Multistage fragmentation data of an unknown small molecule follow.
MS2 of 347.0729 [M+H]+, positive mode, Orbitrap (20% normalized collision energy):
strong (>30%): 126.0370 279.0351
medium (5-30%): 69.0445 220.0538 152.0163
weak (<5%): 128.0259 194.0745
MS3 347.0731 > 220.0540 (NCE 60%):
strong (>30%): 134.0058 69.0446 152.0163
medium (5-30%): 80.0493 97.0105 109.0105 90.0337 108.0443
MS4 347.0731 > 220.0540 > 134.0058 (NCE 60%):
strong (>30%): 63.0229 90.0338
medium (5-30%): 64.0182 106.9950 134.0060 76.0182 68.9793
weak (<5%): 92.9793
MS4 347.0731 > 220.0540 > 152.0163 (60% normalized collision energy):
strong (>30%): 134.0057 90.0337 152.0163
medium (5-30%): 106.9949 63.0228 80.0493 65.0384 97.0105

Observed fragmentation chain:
C16H16ClN4OS+ -(C6H6ClN)-> C10H10N3OS+ -(C3H6N2O)-> C7H4NS+
C16H16ClN4OS+ -(C6H6ClN)-> C10H10N3OS+ -(C3H4N2)-> C7H6NOS+
{"formula": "C16H15ClN4OS", "smiles": "O=C(NCC(c1ccsc1)n1cccn1)Nc1ccccc1Cl"}
